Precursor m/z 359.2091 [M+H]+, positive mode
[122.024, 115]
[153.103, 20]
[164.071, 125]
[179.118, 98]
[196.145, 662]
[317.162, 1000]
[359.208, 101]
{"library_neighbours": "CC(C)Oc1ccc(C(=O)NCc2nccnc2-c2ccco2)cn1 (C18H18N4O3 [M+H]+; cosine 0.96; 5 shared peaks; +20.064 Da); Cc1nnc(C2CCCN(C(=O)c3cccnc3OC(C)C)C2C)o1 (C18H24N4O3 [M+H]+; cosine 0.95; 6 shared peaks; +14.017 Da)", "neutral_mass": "358.2005", "candidate_formulas": "C19H26N4O3 (+3.7 ppm), C19H26F4N2 (-3.9 ppm), C13H31FN4O4S (-8.9 ppm), C11H25F3N8O2 (-9.6 ppm); 43 CHNOPSFCl formulas within 10 ppm", "formula": "C19H26N4O3", "fragments": "317.162 C16H21N4O3+; 196.145 C10H18N3O+; 164.071 C9H10NO2+", "rdbe": "9", "smiles": "CCc1nnc(C2CCCN(C(=O)c3cccnc3OC(C)C)C2C)o1", "name": "3-[(2S,3S)-3-(5-ethyl-1,3,4-oxadiazol-2-yl)-2-methylpiperidine-1-carbonyl]-2-(propan-2-yloxy)pyridine", "instrument": "Bruker timsTOF Pro 2", "collision_energy": "20 eV"}
